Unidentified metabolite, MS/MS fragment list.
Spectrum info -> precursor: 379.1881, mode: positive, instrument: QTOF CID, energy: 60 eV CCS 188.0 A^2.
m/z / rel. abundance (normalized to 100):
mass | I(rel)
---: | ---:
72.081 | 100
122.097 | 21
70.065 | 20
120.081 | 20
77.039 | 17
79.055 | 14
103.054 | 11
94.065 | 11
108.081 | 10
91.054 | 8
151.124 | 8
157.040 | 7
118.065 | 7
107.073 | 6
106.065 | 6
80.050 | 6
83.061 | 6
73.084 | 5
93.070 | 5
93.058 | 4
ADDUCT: [M+H]+
NEUTRAL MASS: 378.1804
PRECURSOR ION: C20H23N6O2+
FRAGMENTS: 157.040 C9H5N2O+, 91.054 C7H7+, 83.061 C4H7N2+, 77.039 C6H5+, 72.081 C4H10N+, 70.065 C4H8N+
DIAGNOSTIC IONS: 77.039 = phenyl
FORMULA: C20H22N6O2
RDBE: 13
GROUPS: tertiary amine, benzene ring, furan
SMILES: CN(C)CCn1nnc2c1CC(c1nc(-c3cc4ccccc4o3)no1)CC2
